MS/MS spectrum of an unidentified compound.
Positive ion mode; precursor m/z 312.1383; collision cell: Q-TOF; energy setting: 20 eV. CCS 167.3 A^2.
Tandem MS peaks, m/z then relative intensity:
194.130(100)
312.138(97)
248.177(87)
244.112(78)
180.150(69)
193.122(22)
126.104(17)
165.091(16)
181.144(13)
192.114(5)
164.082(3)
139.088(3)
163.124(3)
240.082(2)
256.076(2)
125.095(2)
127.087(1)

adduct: [M+H]+
fragments: 244.112 C10H18N3O2S+, 194.130 C10H16N3O+, 126.104 C6H12N3+
formula: C14H21N3O3S
rdbe: 6
groups: sulfonamide; piperidine
smiles: C=CCCS(=O)(=O)N1CCCC(c2noc(C3CC3)n2)C1
name: 1-(but-3-ene-1-sulfonyl)-3-(5-cyclopropyl-1,2,4-oxadiazol-3-yl)piperidine
